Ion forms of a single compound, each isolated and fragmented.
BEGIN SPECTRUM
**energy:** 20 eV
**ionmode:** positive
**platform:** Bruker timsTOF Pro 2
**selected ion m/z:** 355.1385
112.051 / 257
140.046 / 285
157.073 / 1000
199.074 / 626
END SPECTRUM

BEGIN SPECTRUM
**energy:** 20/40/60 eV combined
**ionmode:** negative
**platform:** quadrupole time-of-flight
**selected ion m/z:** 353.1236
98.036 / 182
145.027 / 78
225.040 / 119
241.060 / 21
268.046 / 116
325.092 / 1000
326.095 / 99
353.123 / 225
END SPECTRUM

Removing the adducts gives 354.1312 from 355.1385 as [M+H]+, 354.1309 from 353.1236 as [M-H]-.
What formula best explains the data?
C16H17F3N4O2
Assign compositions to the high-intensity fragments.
from the [M-H]- precursor, 325.092 C14H12F3N4O2-; 145.027 C7H4F3-; 98.036 C3H4N3O-
Canonical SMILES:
Cn1cnn(CC(=O)NC2(c3cccc(C(F)(F)F)c3)CCC2)c1=O
Proper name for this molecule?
2-(4-methyl-5-oxo-4,5-dihydro-1H-1,2,4-triazol-1-yl)-N-{1-[3-(trifluoromethyl)phenyl]cyclobutyl}acetamide
